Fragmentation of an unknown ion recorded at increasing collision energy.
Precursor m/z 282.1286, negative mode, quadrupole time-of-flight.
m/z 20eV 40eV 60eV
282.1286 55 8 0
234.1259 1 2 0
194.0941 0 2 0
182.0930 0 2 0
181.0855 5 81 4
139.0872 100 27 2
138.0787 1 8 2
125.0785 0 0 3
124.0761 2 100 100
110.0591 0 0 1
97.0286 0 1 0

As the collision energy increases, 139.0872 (C7H11N2O-) gives way to 124.0761 (C7H10NO-) as the dominant ion.
Ionization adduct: [M-H]-
Annotate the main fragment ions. 181.0855 C8H11N3O2-, 139.0872 C7H11N2O-, 124.0761 C7H10NO-
Predicted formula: C13H21N3O2S
Which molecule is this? 1-(5-tert-butyl-1,2-oxazol-3-yl)-3-{[1-(methylsulfanyl)cyclopropyl]methyl}urea
Annotated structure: CSC1(CNC(=O)Nc2cc(C(C)(C)C)on2)CC1
